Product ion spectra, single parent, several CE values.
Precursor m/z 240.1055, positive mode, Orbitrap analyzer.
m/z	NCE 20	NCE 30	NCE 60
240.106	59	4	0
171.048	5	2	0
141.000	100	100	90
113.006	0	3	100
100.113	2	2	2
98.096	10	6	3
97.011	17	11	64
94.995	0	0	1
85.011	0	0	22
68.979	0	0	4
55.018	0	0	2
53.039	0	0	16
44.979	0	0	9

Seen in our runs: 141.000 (C6H5O2S+) tops the low-energy scan, 113.006 (C5H5OS+) tops the high-energy scan.
- Ion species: [M+H]+
- What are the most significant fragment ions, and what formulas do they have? 141.000 C6H5O2S+; 113.006 C5H5OS+; 98.096 C6H12N+; 97.011 C5H5S+; 85.011 C4H5S+; 53.039 C4H5+
- Elemental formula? C12H17NO2S
- Candidate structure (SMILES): CC1CCCN(Cc2ccc(C(=O)O)s2)C1
